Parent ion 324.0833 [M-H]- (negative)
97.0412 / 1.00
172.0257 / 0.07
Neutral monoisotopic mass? 325.0919. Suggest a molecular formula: C14H19N3O2S2. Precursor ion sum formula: C14H18N3O2S2-. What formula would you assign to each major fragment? 172.0257 C7H10NS2-; 97.0412 C4H5N2O-. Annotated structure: Cc1cc(NC(=O)C(C)SCc2csc(C(C)C)n2)on1. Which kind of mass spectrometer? Bruker timsTOF Pro 2. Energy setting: 40 eV. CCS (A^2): 181.2.
